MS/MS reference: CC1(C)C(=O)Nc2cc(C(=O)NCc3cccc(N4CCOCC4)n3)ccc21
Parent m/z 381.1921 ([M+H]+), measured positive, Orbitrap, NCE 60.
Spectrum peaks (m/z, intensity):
106.0648 | 4 [C7H8N+];
117.0571 | 7 [C8H7N+];
132.0805 | 11 [C9H10N+];
133.0758 | 4 [C8H9N2+];
145.0521 | 4 [C9H7NO+];
160.0756 | 5 [C10H10NO+];
173.0470 | 7 [C10H7NO2+];
177.1022 | 7 [C10H13N2O+];
178.0861 | 68;
188.0707 | 100 [C11H10NO2+]
